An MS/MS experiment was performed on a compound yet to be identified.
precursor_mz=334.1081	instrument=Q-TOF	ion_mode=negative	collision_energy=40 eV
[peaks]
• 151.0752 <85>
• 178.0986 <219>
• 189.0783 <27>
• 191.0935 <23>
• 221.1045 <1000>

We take [M-H]-, so the intact neutral weighs 334.1081 + 1.0073 = 335.1154 Da.
Candidates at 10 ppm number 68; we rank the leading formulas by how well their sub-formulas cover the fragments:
C10H15F2N7O4 +0.1 ppm, 100%
C20H17NO4 -1.1 ppm, 100%
C15H18ClN5O2 +1.4 ppm, 100%
C10H19Cl2N9 +4.0 ppm, 100%
C13H14F5N5 -4.7 ppm, 100%
Fragments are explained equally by C15H18ClN5O2 and C20H17NO4; identified formula C15H18ClN5O2 (+1.4 ppm, RDBE 9).
So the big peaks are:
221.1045 C10H13N4O2-, loss of C5H4ClN
178.0986 C9H12N3O-, loss of C6H5ClN2O
Each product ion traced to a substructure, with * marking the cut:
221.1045 *C(=O)N1CCCCC1c1nc(COC)n[nH]1
178.0986 *CCCCC(*)c1nc(COC)n[nH]1
Note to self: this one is COCc1n[nH]c(C2CCCCN2C(=O)c2ccncc2Cl)n1, C15H18ClN5O2.
